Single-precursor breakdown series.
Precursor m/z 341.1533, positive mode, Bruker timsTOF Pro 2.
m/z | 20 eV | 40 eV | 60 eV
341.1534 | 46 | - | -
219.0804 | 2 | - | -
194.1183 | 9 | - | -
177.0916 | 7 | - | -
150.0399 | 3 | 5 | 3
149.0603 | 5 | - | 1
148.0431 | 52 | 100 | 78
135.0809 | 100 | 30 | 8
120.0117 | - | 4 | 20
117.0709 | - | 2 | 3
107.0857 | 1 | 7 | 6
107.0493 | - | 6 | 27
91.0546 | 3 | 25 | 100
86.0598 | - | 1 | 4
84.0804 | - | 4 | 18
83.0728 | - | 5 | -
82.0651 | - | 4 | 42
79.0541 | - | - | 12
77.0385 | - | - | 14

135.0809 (C9H11O+) is most intense at low collision energy but is overtaken by 91.0546 (C7H7+) at high collision energy.
The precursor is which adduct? [M+H]+
What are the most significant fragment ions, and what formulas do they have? 148.0431 C5H10NO2S+; 135.0809 C9H11O+; 120.0117 C3H6NO2S+; 107.0493 C7H7O+; 91.0546 C7H7+; 84.0804 C5H10N+; 82.0651 C5H8N+; 79.0541 C6H7+
Which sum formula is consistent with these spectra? C16H24N2O4S
In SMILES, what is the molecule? CCOc1ccccc1CNC(=O)CC1CS(=O)(=O)CCN1C
Compound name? N-[(2-ethoxyphenyl)methyl]-2-(4-methyl-1,1-dioxo-1lambda6-thiomorpholin-3-yl)acetamide
